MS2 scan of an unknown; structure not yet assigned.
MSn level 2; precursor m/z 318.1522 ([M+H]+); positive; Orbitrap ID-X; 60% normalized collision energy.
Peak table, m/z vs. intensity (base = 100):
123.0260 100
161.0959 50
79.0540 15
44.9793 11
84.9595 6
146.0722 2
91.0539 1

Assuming [M+H]+, what neutral mass results? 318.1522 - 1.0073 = 317.1449 Da.
Filtering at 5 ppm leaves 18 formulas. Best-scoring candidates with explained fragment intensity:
C18H23NO2S -0.1 ppm, 97%
C13H24ClN5S +2.6 ppm, 96%
C15H24FNO3S -3.7 ppm, 97%
C11H20FN7OS +4.8 ppm, 97%
Parsimony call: C18H23NO2S (-0.1 ppm, RDBE 8) beats C15H24FNO3S, which covers the fragments equally but needs more heteroatom kinds.
Main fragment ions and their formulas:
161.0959 C11H13O+, loss of C7H11NOS
123.0260 C7H7S+, loss of C11H17NO2
79.0540 C6H7+, loss of C12H17NO2S
Each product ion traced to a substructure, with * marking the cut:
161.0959 *C(=O)c1ccc(C(C)(C)C)cc1
123.0260 *CCC(*)c1cccs1
79.0540 *c1ccc(*)cc1
Result: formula C18H23NO2S, SMILES CC(C)(C)c1ccc(C(=O)NCCC(O)c2cccs2)cc1
